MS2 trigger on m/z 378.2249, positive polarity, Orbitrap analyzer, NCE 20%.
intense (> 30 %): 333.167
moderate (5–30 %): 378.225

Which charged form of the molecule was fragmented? [M+H]+. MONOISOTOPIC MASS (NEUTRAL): 377.2175. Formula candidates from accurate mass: C17H27N7O3 (+0.2 ppm), C17H35N3O2S2 (+1.5 ppm), C14H31ClF3N5O (+1.9 ppm), C22H32FNOS (-3.3 ppm); 18 CHNOPSFCl formulas within 5 ppm. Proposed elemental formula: C17H27N7O3. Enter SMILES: CN(C)C(=O)NCCN(C)c1ncnc2c1ncn2CC(O)C1CCCO1.
